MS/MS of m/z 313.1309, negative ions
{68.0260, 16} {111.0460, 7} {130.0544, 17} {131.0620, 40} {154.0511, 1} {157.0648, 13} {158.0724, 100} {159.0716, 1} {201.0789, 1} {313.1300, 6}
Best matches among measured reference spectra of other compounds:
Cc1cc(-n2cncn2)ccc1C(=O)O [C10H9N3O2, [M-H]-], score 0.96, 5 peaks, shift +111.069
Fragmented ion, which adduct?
[M-H]-
Provide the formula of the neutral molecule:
C16H18N4O3
Identify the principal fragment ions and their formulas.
158.0724 C9H8N3-; 157.0648 C11H9O-; 111.0460 C6H7O2-; 68.0260 C2H2N3-
Report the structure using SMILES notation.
Cc1cc(-n2cncn2)ccc1C(=O)NC1CCC(C(=O)O)C1
Instrument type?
Bruker timsTOF Pro 2
Which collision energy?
40 eV
Collision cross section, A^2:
181.3
